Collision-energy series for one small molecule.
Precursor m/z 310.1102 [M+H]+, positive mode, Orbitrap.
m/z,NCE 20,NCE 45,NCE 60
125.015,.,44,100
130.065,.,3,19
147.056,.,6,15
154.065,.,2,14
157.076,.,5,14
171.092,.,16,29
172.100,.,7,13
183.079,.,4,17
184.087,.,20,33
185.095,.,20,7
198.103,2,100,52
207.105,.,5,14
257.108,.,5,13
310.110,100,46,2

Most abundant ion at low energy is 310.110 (C18H17ClN3+); at high energy it is 125.015 (C7H6Cl+).
1. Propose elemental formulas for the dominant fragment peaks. 257.108 C18H13N2+; 198.103 C12H12N3+; 185.095 C11H11N3+; 184.087 C11H10N3+; 183.079 C11H9N3+; 172.100 C11H12N2+; 171.092 C11H11N2+; 157.076 C10H9N2+
2. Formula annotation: C18H16ClN3
3. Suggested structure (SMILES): Cc1cc2n(n1)C(c1ccc(Cl)cc1)Nc1c(C)cccc1-2
4. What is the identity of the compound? 5-(4-chlorophenyl)-2,7-dimethyl-5,6-dihydropyrazolo[1,5-c]quinazoline
